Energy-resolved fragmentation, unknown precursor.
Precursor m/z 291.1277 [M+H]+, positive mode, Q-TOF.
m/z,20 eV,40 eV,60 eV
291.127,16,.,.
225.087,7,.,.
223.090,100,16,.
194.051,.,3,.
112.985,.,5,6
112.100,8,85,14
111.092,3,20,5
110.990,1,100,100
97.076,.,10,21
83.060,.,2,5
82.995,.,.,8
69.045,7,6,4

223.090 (C11H15N2OS+) is most intense at low collision energy but is overtaken by 110.990 (C5H3OS+) at high collision energy.
FRAGMENTS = 223.090 C11H15N2OS+; 112.100 C6H12N2+; 111.092 C6H11N2+; 110.990 C5H3OS+; 97.076 C5H9N2+
FORMULA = C14H18N4OS
SMILES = CCN1CCN(C(=O)c2cccs2)CC1c1ncc[nH]1
